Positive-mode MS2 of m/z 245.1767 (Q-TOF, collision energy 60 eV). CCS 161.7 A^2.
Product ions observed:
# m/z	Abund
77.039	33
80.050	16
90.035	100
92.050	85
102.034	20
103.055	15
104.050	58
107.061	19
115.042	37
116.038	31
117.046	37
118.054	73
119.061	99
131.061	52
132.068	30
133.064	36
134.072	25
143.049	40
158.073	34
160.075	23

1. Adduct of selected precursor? [M+H]+
2. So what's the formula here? C14H20N4
3. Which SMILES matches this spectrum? CCC(CC)Nc1cccc(-c2ncn(C)n2)c1
